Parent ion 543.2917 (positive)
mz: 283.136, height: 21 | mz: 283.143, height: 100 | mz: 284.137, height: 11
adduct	[2M+Na]+
neutral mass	260.1525
formula	C15H20N2O2
instrument	Bruker timsTOF Pro 2
collision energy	40 eV
ccs	236.9
